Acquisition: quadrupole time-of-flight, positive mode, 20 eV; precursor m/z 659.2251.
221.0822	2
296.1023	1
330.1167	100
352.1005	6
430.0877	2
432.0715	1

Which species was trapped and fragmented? [2M+H]+. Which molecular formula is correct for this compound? C13H14F3N5O2. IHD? 8. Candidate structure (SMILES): COC1CN(C(=O)c2c[nH]c(C(F)(F)F)c2)CC1c1c[nH]nn1.
